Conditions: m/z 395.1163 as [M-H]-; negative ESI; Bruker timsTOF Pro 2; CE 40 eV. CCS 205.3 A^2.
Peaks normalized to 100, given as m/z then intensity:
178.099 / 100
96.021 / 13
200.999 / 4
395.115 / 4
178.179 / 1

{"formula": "C18H19F3N4OS", "groups": "urea; benzene ring; trifluoromethyl", "smiles": "O=C(Nc1nnc(Cc2ccc(C(F)(F)F)cc2)s1)N1CC(CC2CC2)C1"}
